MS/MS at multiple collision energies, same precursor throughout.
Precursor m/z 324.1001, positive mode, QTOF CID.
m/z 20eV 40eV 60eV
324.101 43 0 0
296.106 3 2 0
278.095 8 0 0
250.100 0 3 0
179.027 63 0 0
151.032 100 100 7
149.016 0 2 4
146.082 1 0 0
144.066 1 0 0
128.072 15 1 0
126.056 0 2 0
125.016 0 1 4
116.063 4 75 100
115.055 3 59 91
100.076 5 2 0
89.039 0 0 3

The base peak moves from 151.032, C9H8Cl+, at the lowest energy to 116.063, C9H8+, at the highest.
Q: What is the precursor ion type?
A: [M+H]+
Q: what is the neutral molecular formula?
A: C16H18ClNO4
Q: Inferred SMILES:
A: O=C(O)C1(O)CCCN(C(=O)C2(c3cccc(Cl)c3)CC2)C1
Q: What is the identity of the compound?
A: 1-[1-(3-chlorophenyl)cyclopropanecarbonyl]-3-hydroxypiperidine-3-carboxylic acid
